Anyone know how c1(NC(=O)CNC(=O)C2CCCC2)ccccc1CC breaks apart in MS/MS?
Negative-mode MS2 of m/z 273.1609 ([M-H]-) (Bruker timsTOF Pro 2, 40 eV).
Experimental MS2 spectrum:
{"ms2": [[112.0766, 5], [120.0822, 100], [124.0772, 4], [130.0664, 4], [152.0719, 15], [159.0923, 15], [177.1037, 75]]}
Ion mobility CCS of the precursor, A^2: 173.2
